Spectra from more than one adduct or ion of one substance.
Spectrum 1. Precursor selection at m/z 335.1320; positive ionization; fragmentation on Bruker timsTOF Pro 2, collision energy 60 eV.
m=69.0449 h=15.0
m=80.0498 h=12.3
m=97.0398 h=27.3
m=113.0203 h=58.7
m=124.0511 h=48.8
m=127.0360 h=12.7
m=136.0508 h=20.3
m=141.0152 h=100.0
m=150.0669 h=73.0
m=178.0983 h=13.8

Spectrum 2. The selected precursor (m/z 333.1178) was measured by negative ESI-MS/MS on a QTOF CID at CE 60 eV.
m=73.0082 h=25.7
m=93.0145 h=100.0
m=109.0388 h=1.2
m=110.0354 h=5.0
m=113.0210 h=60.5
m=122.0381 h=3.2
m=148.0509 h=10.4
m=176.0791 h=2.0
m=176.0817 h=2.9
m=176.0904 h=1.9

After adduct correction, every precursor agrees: 334.1247 from 335.1320 as [M+H]+, 334.1251 from 333.1178 as [M-H]-.
1. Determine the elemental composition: C16H16F2N4O2
2. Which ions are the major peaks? from the [M-H]- precursor, 148.0509 C7H6N3O-; 113.0210 C6H3F2-; 110.0354 C4H4N3O-; 93.0145 C6H2F-; 73.0082 C6H-
3. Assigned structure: O=C(NC1CCCN(c2ncc[nH]c2=O)C1)c1cccc(F)c1F
